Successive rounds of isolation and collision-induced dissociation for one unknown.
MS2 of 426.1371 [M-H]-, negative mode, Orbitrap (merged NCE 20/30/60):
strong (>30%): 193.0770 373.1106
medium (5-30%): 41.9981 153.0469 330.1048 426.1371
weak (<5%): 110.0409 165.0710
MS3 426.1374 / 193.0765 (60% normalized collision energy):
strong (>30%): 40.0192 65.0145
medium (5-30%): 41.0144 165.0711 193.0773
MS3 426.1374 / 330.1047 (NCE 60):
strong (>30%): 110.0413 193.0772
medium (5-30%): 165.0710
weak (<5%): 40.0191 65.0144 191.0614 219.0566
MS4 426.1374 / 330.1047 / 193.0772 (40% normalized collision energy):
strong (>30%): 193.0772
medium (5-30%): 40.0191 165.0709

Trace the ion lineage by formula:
C24H17FN5O2-, minus C11H8FN3O2 gives C13H9N2-
C24H17FN5O2-, minus C4H4N2O gives C20H13FN3O-, minus C7H4FNO gives C13H9N2-
1. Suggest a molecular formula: C24H18FN5O2
2. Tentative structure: N#CCCn1cc(C(=O)Nc2ccc(F)c(C(N)=O)c2)c(-c2cccc3ccccc23)n1
